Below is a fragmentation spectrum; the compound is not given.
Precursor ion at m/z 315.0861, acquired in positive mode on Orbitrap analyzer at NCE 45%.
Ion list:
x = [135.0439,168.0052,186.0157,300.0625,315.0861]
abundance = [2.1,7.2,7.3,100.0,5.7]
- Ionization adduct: [M+H]+
- Calc. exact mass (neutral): 314.0790
- What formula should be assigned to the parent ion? C17H15O6+
- Major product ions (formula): 300.0625 C16H12O6+
- Any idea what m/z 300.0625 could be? C16H12O6+
- What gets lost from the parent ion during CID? CH3 (a methyl radical) to 300.0625
- Molecular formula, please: C17H14O6
- Index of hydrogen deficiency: 11
- Class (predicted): Phenylpropanoids and polyketides > Flavonoids
- Natural-product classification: Shikimates and Phenylpropanoids / Flavonoids / Flavones
- Annotated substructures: phenol; methoxy; benzene ring
- Report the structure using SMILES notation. O=c1cc(-c2ccc(OC)cc2)oc2cc(O)c(OC)c(O)c12
- Name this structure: Pectolinarigenin
